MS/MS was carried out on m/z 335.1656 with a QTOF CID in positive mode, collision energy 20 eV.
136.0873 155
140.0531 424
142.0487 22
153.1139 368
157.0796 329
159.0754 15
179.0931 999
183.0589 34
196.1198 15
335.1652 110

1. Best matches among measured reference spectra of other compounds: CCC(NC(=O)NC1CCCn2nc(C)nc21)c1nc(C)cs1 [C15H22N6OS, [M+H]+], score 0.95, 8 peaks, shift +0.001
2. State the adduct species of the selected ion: [M+H]+
3. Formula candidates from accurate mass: C16H28Cl2N2O (+1.4 ppm), C15H22N6OS (+2.2 ppm), C22H22O3 (+4.3 ppm), C9H24F2N6O3S (-4.6 ppm); 43 CHNOPSFCl formulas within 10 ppm
4. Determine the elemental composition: C15H22N6OS
5. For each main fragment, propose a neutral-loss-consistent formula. 179.0931 C8H11N4O+, 153.1139 C7H13N4+, 140.0531 C7H10NS+
6. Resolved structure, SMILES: CCC(NC(=O)NC1CCCn2nc(C)nc21)c1ncc(C)s1
7. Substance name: 1-[1-(5-methyl-1,3-thiazol-2-yl)propyl]-3-{2-methyl-5H,6H,7H,8H-[1,2,4]triazolo[1,5-a]pyridin-8-yl}urea
